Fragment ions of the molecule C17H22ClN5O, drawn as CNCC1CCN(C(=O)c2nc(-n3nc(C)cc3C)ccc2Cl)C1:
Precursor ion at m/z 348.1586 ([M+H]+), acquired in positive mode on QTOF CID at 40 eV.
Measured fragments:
236.0570:294 234.0436:161[C11H9ClN3O+] 224.0572:155 206.0491:881[C10H9ClN3+] 189.0224:199[C10H6ClN2+] 171.0785:999 170.0744:228 84.0810:185[C5H10N+]
